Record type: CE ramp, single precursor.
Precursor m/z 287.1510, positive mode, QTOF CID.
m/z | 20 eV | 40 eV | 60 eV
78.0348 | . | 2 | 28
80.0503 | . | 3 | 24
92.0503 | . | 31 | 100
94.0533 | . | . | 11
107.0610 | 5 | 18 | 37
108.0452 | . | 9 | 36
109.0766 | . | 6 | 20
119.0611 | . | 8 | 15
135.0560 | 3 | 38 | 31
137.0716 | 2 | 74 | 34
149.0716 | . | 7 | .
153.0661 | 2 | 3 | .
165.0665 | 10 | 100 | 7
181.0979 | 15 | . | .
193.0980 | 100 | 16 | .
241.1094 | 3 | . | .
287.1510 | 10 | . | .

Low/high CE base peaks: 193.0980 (C10H13N2O2+) / 92.0503 (C6H6N+).
1. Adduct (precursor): [M+H]+
2. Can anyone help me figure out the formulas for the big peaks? 193.0980 C10H13N2O2+; 181.0979 C9H13N2O2+; 165.0665 C8H9N2O2+; 137.0716 C7H9N2O+; 135.0560 C7H7N2O+; 119.0611 C7H7N2+; 109.0766 C6H9N2+; 108.0452 C6H6NO+
3. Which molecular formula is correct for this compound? C15H18N4O2
4. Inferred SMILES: CCOC(=O)c1cccnc1N(C)CCc1cnccn1
5. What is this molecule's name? ethyl 2-{methyl[2-(pyrazin-2-yl)ethyl]amino}pyridine-3-carboxylate
